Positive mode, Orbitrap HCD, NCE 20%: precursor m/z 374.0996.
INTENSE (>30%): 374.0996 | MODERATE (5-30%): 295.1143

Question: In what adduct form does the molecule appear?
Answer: [M+H]+
Question: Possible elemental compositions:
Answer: C20H14F3NO3 (-0.7 ppm), C18H19N3O2S2 (+1.2 ppm), C9H17ClF5N5O3 (-4.5 ppm); 60 CHNOPSFCl formulas within 5 ppm
Question: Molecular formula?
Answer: C18H19N3O2S2
Question: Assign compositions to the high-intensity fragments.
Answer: 295.1143 C17H17N3S+
Question: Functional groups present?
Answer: aniline nitrogen; sulfonamide; benzene ring; pyridine; thiazole
Question: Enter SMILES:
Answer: CCCc1cc(-c2nc(-c3ccc(NS(C)(=O)=O)cc3)cs2)ccn1
